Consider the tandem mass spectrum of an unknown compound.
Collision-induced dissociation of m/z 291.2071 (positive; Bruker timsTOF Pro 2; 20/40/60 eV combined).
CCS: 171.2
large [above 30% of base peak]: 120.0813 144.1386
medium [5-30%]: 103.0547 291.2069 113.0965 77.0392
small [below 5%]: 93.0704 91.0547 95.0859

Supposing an [M+H]+ ion, M works out to 291.2071 - 1.0073 = 290.1998 Da.
Of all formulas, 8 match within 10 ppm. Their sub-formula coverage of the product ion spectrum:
C17H26N2O2 +1.4 ppm, 100%
C14H27FN2O3 -2.6 ppm, 28%
C10H23FN8O +6.7 ppm, 30%
Record: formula C17H26N2O2; mass accuracy +1.4 ppm; RDBE 6; chosen by fragment support.
The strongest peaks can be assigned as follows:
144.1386 C8H18NO+, loss of C9H9NO
120.0813 C8H10N+, loss of C9H17NO2; phenylalanine immonium
113.0965 C7H13O+, loss of C10H14N2O
103.0547 C8H7+, loss of C9H20N2O2
93.0704 C7H9+, loss of C10H18N2O2
91.0547 C7H7+, loss of C10H20N2O2; benzyl/tropylium
77.0392 C6H5+, loss of C11H22N2O2; phenyl
Parts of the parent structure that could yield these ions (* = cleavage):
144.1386 *N(C)CCC1CCOCC1
120.0813 *C(N)Cc1ccccc1
113.0965 *CCC1CCOCC1
103.0547 *C(*)Cc1ccccc1
The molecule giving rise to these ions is CN(CCC1CCOCC1)C(=O)C(N)Cc1ccccc1 (C17H26N2O2).
